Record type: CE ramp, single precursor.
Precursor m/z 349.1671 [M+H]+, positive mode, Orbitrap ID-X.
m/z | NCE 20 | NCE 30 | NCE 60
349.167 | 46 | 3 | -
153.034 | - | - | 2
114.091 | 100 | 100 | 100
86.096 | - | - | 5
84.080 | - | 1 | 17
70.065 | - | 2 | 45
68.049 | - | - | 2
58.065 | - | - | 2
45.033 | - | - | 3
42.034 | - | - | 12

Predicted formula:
C17H21FN4O3
SMILES:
COc1ccc(F)cc1C(=O)Nc1cnn(CCN2CCOCC2)c1
